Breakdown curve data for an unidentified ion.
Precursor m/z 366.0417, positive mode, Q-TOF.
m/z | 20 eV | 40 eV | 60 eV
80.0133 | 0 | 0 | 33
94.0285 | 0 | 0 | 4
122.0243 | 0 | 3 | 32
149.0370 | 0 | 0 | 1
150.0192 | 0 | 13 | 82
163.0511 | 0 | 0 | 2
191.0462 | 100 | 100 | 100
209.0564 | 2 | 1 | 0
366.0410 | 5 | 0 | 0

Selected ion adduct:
[M+H]+
Empirical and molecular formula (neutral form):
C16H13Cl2N3O3
Candidate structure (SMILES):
Cn1cnc2oc(C)c(C(=O)N(C)c3cc(Cl)cc(Cl)c3)c2c1=O
